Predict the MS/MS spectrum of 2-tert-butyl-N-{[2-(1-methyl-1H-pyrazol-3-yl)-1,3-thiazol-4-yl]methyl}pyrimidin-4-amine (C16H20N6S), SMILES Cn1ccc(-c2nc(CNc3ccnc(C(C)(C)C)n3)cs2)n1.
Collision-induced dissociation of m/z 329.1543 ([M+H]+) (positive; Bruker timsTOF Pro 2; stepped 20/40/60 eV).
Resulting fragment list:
MAJOR (30-100%) | 108.0565	178.0443	329.1549
MODERATE (5-30%) | 70.9954	180.0409
MINOR (0-5%) | 152.1191
